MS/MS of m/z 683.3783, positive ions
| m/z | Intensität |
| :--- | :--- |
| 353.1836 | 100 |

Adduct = [2M+Na]+
Formula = C19H26N2O3
Instrument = Bruker timsTOF Pro 2
Collision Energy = 60 eV
Ccs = 260.8
